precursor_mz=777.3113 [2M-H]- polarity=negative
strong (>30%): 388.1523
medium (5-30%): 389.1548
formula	C19H23N3O6
precursor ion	C38H45N6O12-
rdbe	10
instrument	Bruker timsTOF Pro 2
collision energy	20 eV
ccs	259.1
